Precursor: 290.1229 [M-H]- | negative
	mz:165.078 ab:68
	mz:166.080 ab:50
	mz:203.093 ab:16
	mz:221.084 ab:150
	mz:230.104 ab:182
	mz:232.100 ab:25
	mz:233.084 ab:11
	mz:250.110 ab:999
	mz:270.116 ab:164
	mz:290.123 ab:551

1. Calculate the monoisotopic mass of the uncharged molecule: 291.1307
2. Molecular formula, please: C11H16F3N5O
3. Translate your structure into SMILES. NCCC(NC(=O)c1n[nH]c2c1CNCC2)C(F)(F)F
4. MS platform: Orbitrap ID-X
5. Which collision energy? NCE 20%
